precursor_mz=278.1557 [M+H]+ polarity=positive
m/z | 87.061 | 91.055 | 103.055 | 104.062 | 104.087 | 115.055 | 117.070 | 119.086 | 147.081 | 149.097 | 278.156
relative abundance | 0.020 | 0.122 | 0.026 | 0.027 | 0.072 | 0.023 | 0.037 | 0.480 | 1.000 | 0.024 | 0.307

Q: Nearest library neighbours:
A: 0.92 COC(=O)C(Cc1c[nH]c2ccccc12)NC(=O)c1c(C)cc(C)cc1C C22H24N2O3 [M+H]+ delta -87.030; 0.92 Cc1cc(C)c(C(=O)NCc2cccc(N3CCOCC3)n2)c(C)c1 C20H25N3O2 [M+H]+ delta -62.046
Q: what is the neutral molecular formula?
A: C16H20FNO2
Q: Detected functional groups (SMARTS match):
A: amide; benzene ring
Q: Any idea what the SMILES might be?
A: Cc1cc2c(cc1C)C(C(=O)NC1CC(C)(F)C1)CO2
Q: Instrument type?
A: Bruker timsTOF Pro 2
Q: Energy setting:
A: 20/40/60 eV combined
Q: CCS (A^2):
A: 169.7
